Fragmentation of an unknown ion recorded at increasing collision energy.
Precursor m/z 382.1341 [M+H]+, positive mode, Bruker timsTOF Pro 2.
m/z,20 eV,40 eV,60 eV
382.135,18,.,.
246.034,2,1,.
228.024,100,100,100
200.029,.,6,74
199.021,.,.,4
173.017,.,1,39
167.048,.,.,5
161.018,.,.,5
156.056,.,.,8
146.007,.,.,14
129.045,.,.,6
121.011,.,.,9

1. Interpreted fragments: 228.024 C11H6N3OS+, 200.029 C10H6N3S+
2. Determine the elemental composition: C19H19N5O2S
3. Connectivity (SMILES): O=C(c1cnn2c(-c3cccs3)ccnc12)N1CCN(C(=O)C2CC2)CC1
